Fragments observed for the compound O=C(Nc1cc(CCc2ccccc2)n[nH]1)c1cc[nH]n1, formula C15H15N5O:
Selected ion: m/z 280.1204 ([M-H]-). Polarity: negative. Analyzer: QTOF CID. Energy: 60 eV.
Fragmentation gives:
       M/Z    rel_int        Ion
================================
  121.0278        100   C5H3N3O-
   92.0253         12    C4H2N3-
   67.0302          9    C3H3N2-
  212.0864          4
  189.0693          3
   94.0155          3
  134.0360          3   C6H4N3O-
  188.0515          2
CCS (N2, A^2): 181.8
